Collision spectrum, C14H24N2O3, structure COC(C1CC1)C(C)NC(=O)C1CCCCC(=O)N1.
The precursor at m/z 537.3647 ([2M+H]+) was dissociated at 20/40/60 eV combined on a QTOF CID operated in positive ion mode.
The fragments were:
Abundant (>30%): 269.1868 [C14H25N2O3+]; 237.1600 [C13H21N2O2+]; 98.0967 [C6H12N+]
Less abundant (5-30%): 181.0978 [C9H13N2O2+]; 112.0758 [C6H10NO+]; 81.0699 [C6H9+]
Low abundance (<5%): 157.0970 [C7H13N2O2+]; 126.0932 [C7H12NO+]; 94.0658 [C6H8N+]
